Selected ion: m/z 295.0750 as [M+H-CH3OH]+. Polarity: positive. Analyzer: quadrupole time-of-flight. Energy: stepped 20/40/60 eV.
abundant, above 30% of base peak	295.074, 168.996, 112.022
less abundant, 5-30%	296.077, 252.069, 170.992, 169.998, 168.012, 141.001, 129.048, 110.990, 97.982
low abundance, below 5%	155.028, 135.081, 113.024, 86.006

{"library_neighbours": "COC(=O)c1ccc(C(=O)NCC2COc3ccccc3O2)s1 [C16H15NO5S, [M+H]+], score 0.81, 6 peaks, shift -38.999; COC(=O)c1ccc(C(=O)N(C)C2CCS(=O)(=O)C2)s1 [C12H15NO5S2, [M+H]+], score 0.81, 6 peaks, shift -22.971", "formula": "C14H18N2O5S", "fragments": "168.996 C7H5O3S+, 168.012 C7H6NO2S+, 112.022 C5H6NS+, 110.990 C5H3OS+, 97.982 C4H2OS+", "smiles": "COC(=O)c1ccc(C(=O)NC2CCCN(C(=O)OC)C2)s1", "name": "methyl 3-[5-(methoxycarbonyl)thiophene-2-amido]piperidine-1-carboxylate"}
